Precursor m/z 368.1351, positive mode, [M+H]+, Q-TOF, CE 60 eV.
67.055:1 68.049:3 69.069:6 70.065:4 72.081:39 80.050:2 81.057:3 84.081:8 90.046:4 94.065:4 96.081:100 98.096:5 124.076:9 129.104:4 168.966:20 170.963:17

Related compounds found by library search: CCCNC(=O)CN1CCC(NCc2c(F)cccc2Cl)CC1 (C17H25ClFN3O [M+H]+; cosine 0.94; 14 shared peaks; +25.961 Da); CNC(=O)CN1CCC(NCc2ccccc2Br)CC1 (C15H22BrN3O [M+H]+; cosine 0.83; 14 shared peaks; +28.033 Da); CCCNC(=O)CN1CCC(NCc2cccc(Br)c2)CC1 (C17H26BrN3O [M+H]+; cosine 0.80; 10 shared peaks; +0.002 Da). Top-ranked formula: C17H26BrN3O. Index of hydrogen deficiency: 6. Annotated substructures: amide; secondary amine; tertiary amine; benzene ring; piperidine; aryl bromide. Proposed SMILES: CCCNC(=O)CN1CCC(NCc2ccccc2Br)CC1.
